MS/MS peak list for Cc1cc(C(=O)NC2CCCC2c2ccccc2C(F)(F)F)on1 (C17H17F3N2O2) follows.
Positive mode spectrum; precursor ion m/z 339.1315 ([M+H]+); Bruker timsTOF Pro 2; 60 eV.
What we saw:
mass/charge = 82.029 109.045 127.054 128.062 129.070 143.086 151.055 152.062 153.070 159.042 168.081 170.097 173.077 190.103
RA = 16 21 6 9 4 5 6 45 100 56 8 25 13 10
